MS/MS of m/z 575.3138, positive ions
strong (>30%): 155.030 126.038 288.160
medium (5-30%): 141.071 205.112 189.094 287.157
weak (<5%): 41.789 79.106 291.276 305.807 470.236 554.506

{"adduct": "[2M+H]+", "formula": "C17H21NO3", "fragments": "288.160 C17H22NO3+; 205.112 C12H15NO2+; 189.094 C12H13O2+; 141.071 C11H9+", "groups": "carboxylic acid, amide, benzene ring, piperidine", "smiles": "O=C(O)c1ccccc1C1CCN(C(=O)CC2CC2)CC1", "instrument": "Bruker timsTOF Pro 2", "collision_energy": "60 eV", "ccs": "237.6"}
